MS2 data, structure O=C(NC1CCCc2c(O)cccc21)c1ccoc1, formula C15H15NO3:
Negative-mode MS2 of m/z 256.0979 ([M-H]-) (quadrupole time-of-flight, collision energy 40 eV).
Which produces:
145.065|100 <C10H9O->
143.050|85 <C10H7O->
192.102|16 <C11H14NO2->
